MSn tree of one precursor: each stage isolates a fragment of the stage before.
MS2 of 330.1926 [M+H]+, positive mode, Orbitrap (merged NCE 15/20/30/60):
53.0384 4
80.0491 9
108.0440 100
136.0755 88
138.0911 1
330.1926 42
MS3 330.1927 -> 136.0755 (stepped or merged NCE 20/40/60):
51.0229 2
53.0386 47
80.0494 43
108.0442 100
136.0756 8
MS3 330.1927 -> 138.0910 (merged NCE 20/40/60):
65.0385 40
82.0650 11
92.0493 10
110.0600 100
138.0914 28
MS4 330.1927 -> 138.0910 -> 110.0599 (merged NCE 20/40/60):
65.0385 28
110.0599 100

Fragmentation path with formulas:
C17H24N5O2+ -(C9H14N4O)-> C8H10NO+
C17H24N5O2+ -(C9H12N4O)-> C8H12NO+ -(C2H4)-> C6H8NO+
- Formula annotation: C17H23N5O2
- Proposed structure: CCOc1ccc(CN2CCC(NC(=O)c3ccnn3C)C2)cn1
